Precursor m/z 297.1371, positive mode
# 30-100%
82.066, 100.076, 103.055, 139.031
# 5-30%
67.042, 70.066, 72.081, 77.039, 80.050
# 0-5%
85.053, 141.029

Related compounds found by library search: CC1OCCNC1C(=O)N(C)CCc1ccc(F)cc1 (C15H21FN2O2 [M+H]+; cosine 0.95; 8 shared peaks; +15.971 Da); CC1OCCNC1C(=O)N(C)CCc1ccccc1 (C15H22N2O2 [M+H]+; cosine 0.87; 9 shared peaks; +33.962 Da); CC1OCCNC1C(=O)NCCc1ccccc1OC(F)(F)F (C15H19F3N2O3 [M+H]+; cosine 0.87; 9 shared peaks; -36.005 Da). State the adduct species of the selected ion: [M+H]+. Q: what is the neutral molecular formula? C15H21ClN2O2. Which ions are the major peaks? 139.031 C8H8Cl+, 103.055 C8H7+, 100.076 C5H10NO+, 82.066 C5H8N+, 77.039 C6H5+. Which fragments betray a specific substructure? 77.039 = phenyl. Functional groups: amide, secondary amine, benzene ring, morpholine, aryl chloride. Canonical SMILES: CC1OCCNC1C(=O)N(C)CCc1ccc(Cl)cc1. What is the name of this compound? (2R,3S)-N-[2-(4-chlorophenyl)ethyl]-N,2-dimethylmorpholine-3-carboxamide. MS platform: Bruker timsTOF Pro 2. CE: 60 eV. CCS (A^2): 161.1.
